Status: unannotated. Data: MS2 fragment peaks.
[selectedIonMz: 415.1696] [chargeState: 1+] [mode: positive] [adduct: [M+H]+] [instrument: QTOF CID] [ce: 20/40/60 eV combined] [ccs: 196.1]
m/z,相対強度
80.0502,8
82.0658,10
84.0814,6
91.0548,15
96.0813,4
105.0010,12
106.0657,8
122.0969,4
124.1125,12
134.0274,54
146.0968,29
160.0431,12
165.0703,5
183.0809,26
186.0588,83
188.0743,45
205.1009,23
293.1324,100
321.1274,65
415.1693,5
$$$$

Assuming [M+H]+, subtracting the adduct gives 415.1696 - 1.0073 = 414.1623 Da for the neutral.
159 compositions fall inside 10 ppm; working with C22H26N2O4S (+2.4 ppm; RDBE 11).
Top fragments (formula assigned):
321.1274 C16H21N2O3S+, loss of C6H6O
293.1324 C15H21N2O2S+, loss of C7H6O2
188.0743 C8H14NO2S+, loss of C14H13NO2
186.0588 C8H12NO2S+, loss of C14H15NO2
183.0809 C13H11O+, loss of C9H16N2O3S
146.0968 C10H12N+, loss of C12H15NO4S
134.0274 C4H8NO2S+, loss of C18H19NO2
Candidate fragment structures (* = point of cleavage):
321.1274 *C(C(=O)NC1CCN(S(=O)(=O)C2CC2)CC1)c1ccccc1
188.0743 *C1CCN(S(=O)(=O)C2CC2)CC1
186.0588 *C1CCN(S(=O)(=O)C2CC2)CC1
183.0809 *C(Oc1ccccc1)c1ccccc1
Candidate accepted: O=C(NC1CCN(S(=O)(=O)C2CC2)CC1)C(Oc1ccccc1)c1ccccc1, C22H26N2O4S.
